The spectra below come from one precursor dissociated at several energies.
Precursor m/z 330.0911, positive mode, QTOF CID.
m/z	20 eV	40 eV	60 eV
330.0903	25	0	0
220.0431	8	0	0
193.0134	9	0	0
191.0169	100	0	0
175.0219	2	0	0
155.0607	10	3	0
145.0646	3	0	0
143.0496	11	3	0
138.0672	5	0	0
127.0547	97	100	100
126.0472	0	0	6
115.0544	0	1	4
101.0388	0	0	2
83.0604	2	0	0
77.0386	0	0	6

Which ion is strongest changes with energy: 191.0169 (C10H7O2S+) at the low end, 127.0547 (C10H7+) at the high end.
- Which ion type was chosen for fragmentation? [M+H]+
- Which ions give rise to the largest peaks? 191.0169 C10H7O2S+; 127.0547 C10H7+
- State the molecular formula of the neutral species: C16H15N3O3S
- Proposed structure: C1(c2noc(CNS(=O)(=O)c3cccc4ccccc34)n2)CC1
